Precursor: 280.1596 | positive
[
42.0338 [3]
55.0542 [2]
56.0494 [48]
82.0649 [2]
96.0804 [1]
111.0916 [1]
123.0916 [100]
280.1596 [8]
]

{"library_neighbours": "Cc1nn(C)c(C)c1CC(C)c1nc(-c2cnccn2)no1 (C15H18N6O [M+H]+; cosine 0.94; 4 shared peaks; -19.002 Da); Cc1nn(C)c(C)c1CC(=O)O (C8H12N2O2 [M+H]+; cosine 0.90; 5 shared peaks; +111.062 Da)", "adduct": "[M+H]+", "neutral_mass": "279.1518", "formula": "C13H21N5S", "groups": "pyrazole", "smiles": "CC(C)(C)c1nsc(NCc2c(C)nn(C)c2C)n1", "instrument": "Orbitrap ID-X, MSn scans merged into one pseudo-MS2", "collision_energy": "NCE 15/20/30/40/60 merged"}
